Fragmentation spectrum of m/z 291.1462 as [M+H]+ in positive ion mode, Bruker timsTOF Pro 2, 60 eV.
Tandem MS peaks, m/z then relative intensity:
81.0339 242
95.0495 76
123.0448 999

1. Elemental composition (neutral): C14H18N4O3
2. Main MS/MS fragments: 123.0448 C7H7O2+; 95.0495 C6H7O+; 81.0339 C5H5O+
3. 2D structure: Cc1cc(C(=O)N2CCCC(c3nnc(N)o3)C2)c(C)o1
